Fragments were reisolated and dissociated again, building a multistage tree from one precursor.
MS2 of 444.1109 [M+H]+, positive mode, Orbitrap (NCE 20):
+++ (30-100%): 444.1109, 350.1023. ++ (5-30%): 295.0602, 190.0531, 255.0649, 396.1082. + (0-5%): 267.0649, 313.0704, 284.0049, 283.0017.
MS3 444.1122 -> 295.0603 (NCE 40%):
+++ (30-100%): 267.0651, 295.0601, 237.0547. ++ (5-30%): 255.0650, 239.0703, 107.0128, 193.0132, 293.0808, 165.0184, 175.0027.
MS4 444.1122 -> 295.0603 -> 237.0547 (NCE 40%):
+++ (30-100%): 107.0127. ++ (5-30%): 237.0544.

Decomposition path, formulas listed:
C22H22NO7S+ -(C5H11NO2S)-> C17H11O5+ -(C2H2O2)-> C15H9O3+
FORMULA	C22H21NO7S
CLASS	Phenylpropanoids and polyketides / Flavonoids
SMILES	CSCCC(NC(=O)COc1cc(O)c2c(=O)cc(-c3ccccc3)oc2c1)C(=O)O
